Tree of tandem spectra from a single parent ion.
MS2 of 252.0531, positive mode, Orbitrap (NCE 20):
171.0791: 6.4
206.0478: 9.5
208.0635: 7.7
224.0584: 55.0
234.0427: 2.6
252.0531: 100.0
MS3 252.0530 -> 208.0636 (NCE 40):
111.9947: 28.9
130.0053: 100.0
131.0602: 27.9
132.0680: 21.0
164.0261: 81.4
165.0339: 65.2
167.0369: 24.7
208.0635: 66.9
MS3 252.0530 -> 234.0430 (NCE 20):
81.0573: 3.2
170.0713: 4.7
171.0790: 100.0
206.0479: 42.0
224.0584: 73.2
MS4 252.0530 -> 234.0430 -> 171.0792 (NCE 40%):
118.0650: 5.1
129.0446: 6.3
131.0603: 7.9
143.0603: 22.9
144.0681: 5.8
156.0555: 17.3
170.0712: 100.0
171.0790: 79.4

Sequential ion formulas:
C11H11ClN3O2+ -(CO2)-> C10H11ClN3+
C11H11ClN3O2+ -(H2O)-> C11H9ClN3O+ -(CClO)-> C10H9N3+
adduct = [M+H]+
formula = C11H10ClN3O2
smiles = Cc1cc(C)n(-c2ccc(Cl)c(C(=O)O)n2)n1
